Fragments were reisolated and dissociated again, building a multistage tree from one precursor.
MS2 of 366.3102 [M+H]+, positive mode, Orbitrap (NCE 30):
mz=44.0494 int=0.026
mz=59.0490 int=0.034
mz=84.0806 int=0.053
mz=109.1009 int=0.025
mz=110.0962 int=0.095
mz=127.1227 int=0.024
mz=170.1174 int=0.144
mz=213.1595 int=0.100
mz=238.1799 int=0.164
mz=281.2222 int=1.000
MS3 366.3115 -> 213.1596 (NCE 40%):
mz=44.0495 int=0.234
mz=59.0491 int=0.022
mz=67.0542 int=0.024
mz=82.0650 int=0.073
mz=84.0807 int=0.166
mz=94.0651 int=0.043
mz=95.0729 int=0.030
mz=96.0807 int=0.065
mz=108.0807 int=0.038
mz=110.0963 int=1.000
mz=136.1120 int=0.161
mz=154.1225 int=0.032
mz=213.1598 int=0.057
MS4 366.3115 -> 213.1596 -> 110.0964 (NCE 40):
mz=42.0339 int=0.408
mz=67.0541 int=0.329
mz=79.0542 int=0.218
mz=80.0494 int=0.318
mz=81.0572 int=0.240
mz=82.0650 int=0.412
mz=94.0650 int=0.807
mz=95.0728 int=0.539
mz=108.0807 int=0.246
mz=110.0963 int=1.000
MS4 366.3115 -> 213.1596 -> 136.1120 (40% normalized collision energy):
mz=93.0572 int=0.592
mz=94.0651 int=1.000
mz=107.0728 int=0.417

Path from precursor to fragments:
C21H40N3O2+ -(C10H19N)-> C11H21N2O2+ -(C4H9NO2)-> C7H12N+
C21H40N3O2+ -(C10H19N)-> C11H21N2O2+ -(C2H7NO2)-> C9H14N+
- Candidate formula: C21H39N3O2
- Suggested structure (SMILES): CCC(OC1CCCC1)C(=O)NCC1(N2CCCCC2)CCN(C)CC1
